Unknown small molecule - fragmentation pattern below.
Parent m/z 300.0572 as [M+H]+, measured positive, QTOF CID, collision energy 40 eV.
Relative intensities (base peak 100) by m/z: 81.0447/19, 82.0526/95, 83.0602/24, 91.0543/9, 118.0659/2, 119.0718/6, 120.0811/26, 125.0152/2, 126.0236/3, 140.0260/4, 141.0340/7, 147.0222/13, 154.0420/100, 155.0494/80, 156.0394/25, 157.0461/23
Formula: C12H14ClN3O2S
Smiles: Cc1ccc(N(C)S(=O)(=O)c2cn[nH]c2C)cc1Cl
